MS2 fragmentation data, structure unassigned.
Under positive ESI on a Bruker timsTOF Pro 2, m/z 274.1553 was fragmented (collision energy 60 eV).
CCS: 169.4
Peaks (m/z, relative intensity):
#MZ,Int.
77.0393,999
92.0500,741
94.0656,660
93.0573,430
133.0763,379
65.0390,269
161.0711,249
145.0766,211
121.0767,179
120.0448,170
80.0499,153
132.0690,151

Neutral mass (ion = [M+H]+): 274.1553 - 1.0073 = 273.1480 Da.
Even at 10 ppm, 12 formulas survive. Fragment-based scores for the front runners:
C15H19N3O2 +1.1 ppm, 100%
C8H19N9S -1.4 ppm, 86%
C12H20FN3O3 -3.1 ppm, 75%
C10H20ClN7 +4.2 ppm, 84%
C8H16FN9O +6.7 ppm, 100%
Coverage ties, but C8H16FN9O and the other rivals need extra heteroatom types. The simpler C15H19N3O2 is right (+1.1 ppm; RDBE 8).
MS2 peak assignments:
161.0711 C9H9N2O+, loss of C6H11NO
145.0766 C9H9N2+, loss of C6H11NO2
133.0763 C8H9N2+, loss of C7H11NO2
121.0767 C7H9N2+, loss of C8H11NO2
94.0656 C6H8N+, loss of C9H12N2O2
93.0573 C6H7N+, loss of C9H13N2O2
92.0500 C6H6N+, loss of C9H14N2O2
77.0393 C6H5+, loss of C9H15N3O2
65.0390 C5H5+, loss of C10H15N3O2
Substructures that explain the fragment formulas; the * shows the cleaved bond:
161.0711 *C(=O)c1cnc(C)nc1C1CC1
133.0763 *c1cnc(C)nc1C1CC1
121.0767 *c1ncc(*)c(C2CC2)n1
94.0656 *C1CN(*)CC12CC2
ID: Cc1ncc(C(=O)N2CC(O)C3(CC3)C2)c(C2CC2)n1  FORMULA: C15H19N3O2
